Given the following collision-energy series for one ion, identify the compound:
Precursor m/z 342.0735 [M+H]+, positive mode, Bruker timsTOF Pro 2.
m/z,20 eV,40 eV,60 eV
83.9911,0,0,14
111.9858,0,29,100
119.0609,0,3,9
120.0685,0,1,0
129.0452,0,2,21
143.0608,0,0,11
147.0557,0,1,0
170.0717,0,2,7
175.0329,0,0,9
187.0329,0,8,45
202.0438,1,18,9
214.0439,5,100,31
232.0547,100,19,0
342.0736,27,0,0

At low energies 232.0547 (C11H10N3OS+) dominates the spectrum; 111.9858 (C4H2NOS+) does so at high energies.
1. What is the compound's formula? C17H15N3OS2
2. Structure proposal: s1ccc2c1CCN(c1ccccc1NC(=O)c1cscn1)C2
